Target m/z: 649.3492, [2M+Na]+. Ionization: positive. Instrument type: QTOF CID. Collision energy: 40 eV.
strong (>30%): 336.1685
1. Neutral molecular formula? C18H23N3O2
2. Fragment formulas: 336.1685 C18H23N3NaO2+
3. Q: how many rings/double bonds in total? 9
